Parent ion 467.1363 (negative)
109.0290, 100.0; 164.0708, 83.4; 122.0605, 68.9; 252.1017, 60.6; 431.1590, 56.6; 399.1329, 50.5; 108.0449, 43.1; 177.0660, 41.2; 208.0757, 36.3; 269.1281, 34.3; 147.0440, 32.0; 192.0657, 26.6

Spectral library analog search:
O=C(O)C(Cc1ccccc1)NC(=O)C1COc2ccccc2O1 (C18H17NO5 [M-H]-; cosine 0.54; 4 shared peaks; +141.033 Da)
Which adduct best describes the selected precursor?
[M+Cl]-
Formula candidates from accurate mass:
C21H28F3O4P (-1.9 ppm), C17H34ClFN2O3S2 (-3.3 ppm), C25H24N2O5 (-3.8 ppm); 98 CHNOPSFCl formulas within 5 ppm
What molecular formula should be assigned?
C25H24N2O5
Peak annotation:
164.0708 C9H10NO2-; 122.0605 C7H8NO-; 109.0290 C6H5O2-
Compound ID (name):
EiM08-08788
Compound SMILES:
COc1cccc(NC(=O)C(Cc2ccccc2)NC(=O)C2COc3ccccc3O2)c1
Which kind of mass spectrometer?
Orbitrap ID-X, MSn scans merged into one pseudo-MS2
Collision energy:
NCE 15/20/40/60 merged
